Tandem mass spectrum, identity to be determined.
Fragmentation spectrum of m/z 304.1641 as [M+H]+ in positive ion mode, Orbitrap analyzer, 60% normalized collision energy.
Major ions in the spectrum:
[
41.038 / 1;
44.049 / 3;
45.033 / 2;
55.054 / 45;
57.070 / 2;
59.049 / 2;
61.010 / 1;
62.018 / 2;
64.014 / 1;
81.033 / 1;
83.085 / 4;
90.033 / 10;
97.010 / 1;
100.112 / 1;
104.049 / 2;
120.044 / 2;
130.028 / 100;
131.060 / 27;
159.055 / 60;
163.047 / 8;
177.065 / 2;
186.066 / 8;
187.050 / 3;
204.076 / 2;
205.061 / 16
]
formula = C16H21N3O3
smiles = CCC(C)C(CO)NC(=O)c1nn(C)c(=O)c2ccccc12
